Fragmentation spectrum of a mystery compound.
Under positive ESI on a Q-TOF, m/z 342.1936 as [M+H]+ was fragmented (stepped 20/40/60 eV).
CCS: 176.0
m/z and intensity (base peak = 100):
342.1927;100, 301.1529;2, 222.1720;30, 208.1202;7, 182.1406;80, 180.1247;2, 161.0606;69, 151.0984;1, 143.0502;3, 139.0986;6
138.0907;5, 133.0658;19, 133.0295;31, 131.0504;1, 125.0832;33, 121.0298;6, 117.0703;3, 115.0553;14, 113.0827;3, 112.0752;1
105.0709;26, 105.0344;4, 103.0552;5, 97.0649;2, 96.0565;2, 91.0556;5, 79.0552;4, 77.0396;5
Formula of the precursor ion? C18H24N5O2+
Neutral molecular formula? C18H23N5O2
Rings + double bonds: 10
Predicted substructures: amide; aniline nitrogen; benzene ring; piperazine
Annotated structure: C=CCOc1ccccc1C(=O)N1CCN(c2nnc(C)n2C)CC1
Identify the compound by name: 1-(4,5-dimethyl-4H-1,2,4-triazol-3-yl)-4-[2-(prop-2-en-1-yloxy)benzoyl]piperazine
